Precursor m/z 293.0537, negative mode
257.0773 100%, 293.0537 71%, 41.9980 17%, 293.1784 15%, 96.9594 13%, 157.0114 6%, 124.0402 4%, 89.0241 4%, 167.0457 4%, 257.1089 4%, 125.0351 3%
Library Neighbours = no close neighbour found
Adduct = [M+Cl]-
Candidate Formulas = C13H19ClOS (-0.8 ppm), C11H15FN2O2S (+1.8 ppm), C10H14N2O6 (-3.4 ppm), C9H20FO3PS (-4.6 ppm); 12 CHNOPSFCl formulas within 5 ppm
Formula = C10H14N2O6
Precursor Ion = C10H14ClN2O6-
Class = Nucleosides, nucleotides, and analogues > Pyrimidine nucleosides
Np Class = Carbohydrates > Nucleosides
Smiles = C1(CO)OC(n2cc(C)c(=O)[nH]c2=O)C(O)C1O
Name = 5-Methyluridine
Reported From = Ctenodiscus crispatus
Instrument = Orbitrap ID-X
Collision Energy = stepped or merged NCE 15/20/60
